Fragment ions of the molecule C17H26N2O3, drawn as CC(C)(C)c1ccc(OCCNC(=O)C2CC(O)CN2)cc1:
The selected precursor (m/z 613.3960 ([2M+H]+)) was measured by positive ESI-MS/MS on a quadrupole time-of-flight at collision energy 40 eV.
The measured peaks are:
medium (5-30%):
86.061 [C4H8NO+],194.155 [C12H20NO+]
strong (30-100%):
307.202 [C17H27N2O3+]
CCS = 246.8
